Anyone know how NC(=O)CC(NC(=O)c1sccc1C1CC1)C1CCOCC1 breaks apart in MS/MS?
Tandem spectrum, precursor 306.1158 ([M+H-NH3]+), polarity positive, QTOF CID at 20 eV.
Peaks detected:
strong (>30%): 151.022 264.105
medium (5-30%): 123.027 168.049 306.116
weak (<5%): 93.070 139.076
CCS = 167.1
